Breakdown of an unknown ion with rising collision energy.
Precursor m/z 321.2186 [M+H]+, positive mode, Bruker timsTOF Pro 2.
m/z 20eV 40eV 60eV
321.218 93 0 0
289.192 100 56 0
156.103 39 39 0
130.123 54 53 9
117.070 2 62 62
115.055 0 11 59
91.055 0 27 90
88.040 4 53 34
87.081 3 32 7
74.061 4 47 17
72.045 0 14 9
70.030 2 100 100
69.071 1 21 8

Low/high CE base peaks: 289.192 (C17H25N2O2+) / 70.030 (C3H4NO+).
Identify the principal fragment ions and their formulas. 289.192 C17H25N2O2+, 156.103 C8H14NO2+, 130.123 C7H16NO+, 117.070 C9H9+, 115.055 C9H7+, 91.055 C7H7+, 88.040 C3H6NO2+, 87.081 C5H11O+. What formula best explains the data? C18H28N2O3. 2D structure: c1cccc(CC(COC)NC(=O)N2CCOC(C(C)C)C2)c1.
